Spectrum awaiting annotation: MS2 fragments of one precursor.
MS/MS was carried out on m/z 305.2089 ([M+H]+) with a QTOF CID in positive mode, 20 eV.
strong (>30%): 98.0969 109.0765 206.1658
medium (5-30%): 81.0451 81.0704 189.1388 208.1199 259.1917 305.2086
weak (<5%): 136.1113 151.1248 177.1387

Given [M+H]+, one obtains M = 305.2089 - 1.0073 = 304.2016 Da.
My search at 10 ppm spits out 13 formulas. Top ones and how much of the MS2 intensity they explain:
C15H24N6O +1.5 ppm, 61%
C12H25FN6O2 -2.2 ppm, 25%
C15H32N2S2 +3.1 ppm, 23%
C13H29N4O2P -3.9 ppm, 62%
C12H28N6OS -9.6 ppm, 25%
Tied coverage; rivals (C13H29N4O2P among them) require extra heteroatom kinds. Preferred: C15H24N6O, +1.5 ppm, RDBE 7.
Major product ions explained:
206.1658 C12H20N3+, loss of C3H5N3O
189.1388 C12H17N2+, loss of C3H8N4O
177.1387 C11H17N2+, loss of C4H8N4O
109.0765 C6H9N2+, loss of C9H16N4O
98.0969 C6H12N+, loss of C9H13N5O
81.0704 C6H9+, loss of C9H16N6O
81.0451 C4H5N2+, loss of C11H20N4O
Which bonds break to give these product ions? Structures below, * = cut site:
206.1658 *C1CCCCC1NCc1ccnn1CC
109.0765 *Cc1ccnn1CC
98.0969 *NC1CCCCC1*
81.0704 *C1CCCCC1*
It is {1-[(1R,2S)-2-{[(1-ethyl-1H-pyrazol-5-yl)methyl]amino}cyclohexyl]-1H-1,2,3-triazol-4-yl}methanol, C15H24N6O; SMILES string CCn1nccc1CNC1CCCCC1n1cc(CO)nn1.
Record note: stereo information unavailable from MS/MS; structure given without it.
